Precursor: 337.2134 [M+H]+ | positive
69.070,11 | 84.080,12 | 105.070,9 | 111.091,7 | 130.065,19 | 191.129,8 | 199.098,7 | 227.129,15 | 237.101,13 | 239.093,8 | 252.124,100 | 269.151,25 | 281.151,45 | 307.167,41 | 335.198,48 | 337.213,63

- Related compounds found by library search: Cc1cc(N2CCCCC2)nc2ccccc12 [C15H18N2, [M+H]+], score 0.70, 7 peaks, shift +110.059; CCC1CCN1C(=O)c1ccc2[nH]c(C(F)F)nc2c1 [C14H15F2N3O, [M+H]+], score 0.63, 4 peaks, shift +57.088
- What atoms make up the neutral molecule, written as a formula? C19H24N6
- Formula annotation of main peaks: 307.167 C17H19N6+; 281.151 C15H17N6+; 269.151 C14H17N6+; 252.124 C14H14N5+; 237.101 C13H11N5+; 105.070 C8H9+; 84.080 C5H10N+; 69.070 C5H9+
- Substructures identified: aniline nitrogen, benzene ring, piperidine, pyrazole, pyrimidine
- Inferred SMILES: c1(Nc2ccc(C)cc2C)nc(N2CCCCC2)nc2c1cnn2C
- Instrument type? Orbitrap ID-X
- Which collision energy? NCE 60
